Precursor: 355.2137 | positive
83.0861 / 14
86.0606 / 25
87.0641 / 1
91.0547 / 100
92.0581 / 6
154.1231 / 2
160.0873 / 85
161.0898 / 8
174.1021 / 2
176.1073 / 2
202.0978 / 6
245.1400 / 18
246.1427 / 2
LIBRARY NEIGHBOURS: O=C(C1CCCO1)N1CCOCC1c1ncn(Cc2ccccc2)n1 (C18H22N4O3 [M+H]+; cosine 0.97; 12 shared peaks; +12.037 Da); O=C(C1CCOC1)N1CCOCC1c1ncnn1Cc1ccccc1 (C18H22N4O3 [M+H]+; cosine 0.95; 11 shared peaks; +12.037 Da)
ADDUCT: [M+H]+
FORMULA: C20H26N4O2
FRAGMENTS: 245.1400 C13H17N4O+, 160.0873 C9H10N3+, 91.0547 C7H7+, 86.0606 C4H8NO+, 83.0861 C6H11+
SMILES: CC1(C)CC(C(=O)N2CCOCC2c2ncnn2Cc2ccccc2)C1
INSTRUMENT: Bruker timsTOF Pro 2
COLLISION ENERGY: 40 eV
CCS: 187.9
